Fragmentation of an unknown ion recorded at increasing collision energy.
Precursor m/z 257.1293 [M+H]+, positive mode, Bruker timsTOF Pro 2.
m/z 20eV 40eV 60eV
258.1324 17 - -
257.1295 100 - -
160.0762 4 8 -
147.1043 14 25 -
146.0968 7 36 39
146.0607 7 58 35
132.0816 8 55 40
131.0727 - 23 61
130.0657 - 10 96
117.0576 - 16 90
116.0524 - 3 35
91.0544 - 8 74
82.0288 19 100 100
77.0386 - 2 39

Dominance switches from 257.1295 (C15H17N2O2+) to 82.0288 (C4H4NO+) across the collision energy range.
Fragment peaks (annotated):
147.1043 C10H13N+; 146.0968 C10H12N+; 146.0607 C9H8NO+; 132.0816 C9H10N+; 131.0727 C9H9N+; 130.0657 C9H8N+; 117.0576 C8H7N+; 91.0544 C7H7+
Which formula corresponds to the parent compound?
C15H16N2O2
Canonical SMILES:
c1c(C)noc1C(=O)N1CCCc2cc(C)ccc21
What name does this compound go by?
6-methyl-1-(3-methyl-1,2-oxazole-5-carbonyl)-1,2,3,4-tetrahydroquinoline
